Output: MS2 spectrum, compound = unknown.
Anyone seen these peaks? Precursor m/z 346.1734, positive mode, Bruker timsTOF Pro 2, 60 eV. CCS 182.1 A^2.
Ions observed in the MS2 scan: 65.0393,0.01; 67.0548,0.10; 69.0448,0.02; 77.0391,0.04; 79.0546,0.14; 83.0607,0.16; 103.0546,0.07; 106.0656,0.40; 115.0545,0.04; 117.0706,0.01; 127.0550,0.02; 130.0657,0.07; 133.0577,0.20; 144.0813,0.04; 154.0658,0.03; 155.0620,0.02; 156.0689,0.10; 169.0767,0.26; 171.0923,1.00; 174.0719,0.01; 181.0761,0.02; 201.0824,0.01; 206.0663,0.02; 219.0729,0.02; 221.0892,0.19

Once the [M+H]+ adduct is accounted for, M = 346.1734 - 1.0073 = 345.1661 Da.
Of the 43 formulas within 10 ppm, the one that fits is C19H21F2N3O (+2.5 ppm, RDBE 10).
Fragment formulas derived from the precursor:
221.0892 C12H11F2N2+, loss of C7H11NO
133.0577 C5H7F2N2+, loss of C14H15NO
106.0656 C7H8N+, loss of C12H14F2N2O
83.0607 C4H7N2+, loss of C15H15F2NO
79.0546 C6H7+, loss of C13H15F2N3O
Matched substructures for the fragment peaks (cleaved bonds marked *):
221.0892 *C(Cc1nccn1C(F)F)c1ccccc1
133.0577 *Cc1nccn1C(F)F
106.0656 *NC(*)c1ccccc1
83.0607 *Cc1nccn1*
Conclusion: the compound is O=C(CC1C=CCC1)NC(Cc1nccn1C(F)F)c1ccccc1, formula C19H21F2N3O.
